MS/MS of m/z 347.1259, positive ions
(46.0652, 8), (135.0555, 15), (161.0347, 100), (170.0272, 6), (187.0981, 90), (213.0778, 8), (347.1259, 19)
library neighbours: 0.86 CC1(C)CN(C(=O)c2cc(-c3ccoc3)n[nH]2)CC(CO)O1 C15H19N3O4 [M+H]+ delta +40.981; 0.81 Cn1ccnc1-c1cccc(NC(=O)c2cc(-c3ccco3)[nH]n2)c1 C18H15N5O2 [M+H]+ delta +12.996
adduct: [M+H]+
neutral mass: 346.1178
candidate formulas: C18H14N6O2 (+2.3 ppm), C18H22N2OS2 (+3.7 ppm), C23H16F2O (+4.9 ppm), C10H19ClN10S (-5.0 ppm), C14H19F5O4 (-5.0 ppm); 49 CHNOPSFCl formulas within 5 ppm
formula: C18H14N6O2
fragments: 187.0981 C10H11N4+; 161.0347 C8H5N2O2+; 135.0555 C7H7N2O+
groups: amide, aniline nitrogen, benzene ring, furan, pyrazole, pyrimidine
smiles: O=C(Nc1ccc(Nc2ncccn2)cc1)c1cn[nH]c1-c1ccco1
name: 5-(furan-2-yl)-N-{4-[(pyrimidin-2-yl)amino]phenyl}-1H-pyrazole-4-carboxamide
instrument: Orbitrap ID-X
collision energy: NCE 30
